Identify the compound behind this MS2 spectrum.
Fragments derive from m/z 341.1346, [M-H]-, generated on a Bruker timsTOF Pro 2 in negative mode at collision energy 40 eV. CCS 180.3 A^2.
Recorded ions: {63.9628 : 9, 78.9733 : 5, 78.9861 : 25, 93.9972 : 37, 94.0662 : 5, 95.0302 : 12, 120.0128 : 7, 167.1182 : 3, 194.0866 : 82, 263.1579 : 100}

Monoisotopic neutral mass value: 342.1413. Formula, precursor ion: C16H22FN2O3S-. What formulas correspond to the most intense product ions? 263.1579 C15H20FN2O-, 95.0302 C6H4F-, 93.9972 CH4NO2S-, 78.9861 CH3O2S-, 63.9628 O2S-. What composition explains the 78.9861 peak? CH3O2S-. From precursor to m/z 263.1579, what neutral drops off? CH2O2S. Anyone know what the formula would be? C16H23FN2O3S. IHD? 6. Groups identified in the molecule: amide, sulfonamide, benzene ring, aryl fluoride. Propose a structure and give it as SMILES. CC(NS(C)(=O)=O)C(=O)NC(c1cccc(F)c1)C1CCCC1. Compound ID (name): N-[cyclopentyl(3-fluorophenyl)methyl]-2-methanesulfonamidopropanamide.
